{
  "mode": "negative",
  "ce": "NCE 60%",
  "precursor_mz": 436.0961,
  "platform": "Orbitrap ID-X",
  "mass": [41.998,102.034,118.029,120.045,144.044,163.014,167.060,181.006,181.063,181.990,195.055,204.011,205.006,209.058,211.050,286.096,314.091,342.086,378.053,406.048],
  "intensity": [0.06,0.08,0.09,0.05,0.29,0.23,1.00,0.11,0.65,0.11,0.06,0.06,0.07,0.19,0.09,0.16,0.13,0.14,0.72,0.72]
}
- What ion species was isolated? [M-H]-
- So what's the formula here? C22H19N3O5S
- Connectivity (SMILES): COc1cc(NC2=NS(=O)(=O)c3ccccc32)c(OC)cc1NC(=O)c1ccccc1
